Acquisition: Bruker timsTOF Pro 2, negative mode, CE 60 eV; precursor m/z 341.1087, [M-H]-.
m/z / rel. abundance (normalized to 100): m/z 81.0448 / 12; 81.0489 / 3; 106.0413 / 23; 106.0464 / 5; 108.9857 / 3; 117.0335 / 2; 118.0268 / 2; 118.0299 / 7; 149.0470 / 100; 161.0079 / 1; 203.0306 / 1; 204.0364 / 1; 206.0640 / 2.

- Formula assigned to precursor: C17H17N4O2S-
- What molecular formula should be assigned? C17H18N4O2S
- What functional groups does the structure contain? amide, benzene ring, pyrazole, thiazole
- Translate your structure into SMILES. CCOc1ccc(-c2nc(NC(=O)c3cnn(C)c3)sc2C)cc1
